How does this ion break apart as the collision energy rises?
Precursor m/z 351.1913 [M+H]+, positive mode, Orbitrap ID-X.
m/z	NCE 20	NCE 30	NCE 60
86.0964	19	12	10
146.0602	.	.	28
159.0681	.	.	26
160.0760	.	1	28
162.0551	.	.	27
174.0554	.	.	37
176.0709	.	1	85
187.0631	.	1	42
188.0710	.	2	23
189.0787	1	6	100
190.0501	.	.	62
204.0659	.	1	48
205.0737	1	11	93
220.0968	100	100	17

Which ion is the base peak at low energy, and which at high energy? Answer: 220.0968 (C12H14NO3+) and 189.0787 (C11H11NO2+), respectively.
Fragments: 220.0968 C12H14NO3+, 205.0737 C11H11NO3+, 204.0659 C11H10NO3+, 190.0501 C10H8NO3+, 189.0787 C11H11NO2+, 188.0710 C11H10NO2+, 187.0631 C11H9NO2+, 176.0709 C10H10NO2+
Formula: C18H26N2O5
Class: Organic acids and derivatives > Carboxylic acids and derivatives
Smiles: COc1cc2c(cc1OC)CN(C(=O)NC(CC(C)C)C(=O)O)CC2
